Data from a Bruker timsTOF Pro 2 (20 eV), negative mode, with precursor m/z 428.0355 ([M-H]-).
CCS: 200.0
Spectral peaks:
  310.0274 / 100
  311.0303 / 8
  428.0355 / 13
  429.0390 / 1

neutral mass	429.0438
formula	C21H16ClNO5S
precursor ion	C21H15ClNO5S-
smiles	O=C1c2oc3ccccc3c(=O)c2C(c2ccc(Cl)cc2)N1C1CCS(=O)(=O)C1
